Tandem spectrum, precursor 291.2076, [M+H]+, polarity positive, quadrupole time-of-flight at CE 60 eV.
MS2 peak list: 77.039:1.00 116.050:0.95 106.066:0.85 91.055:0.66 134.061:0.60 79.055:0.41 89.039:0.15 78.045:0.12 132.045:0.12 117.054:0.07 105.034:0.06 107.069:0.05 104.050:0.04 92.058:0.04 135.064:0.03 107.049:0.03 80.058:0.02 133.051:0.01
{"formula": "C17H26N2O2", "groups": "amide, aniline nitrogen, benzene ring", "smiles": "C(=O)(NCC1CCCOC1C(C)C)c1ccccc1NC"}
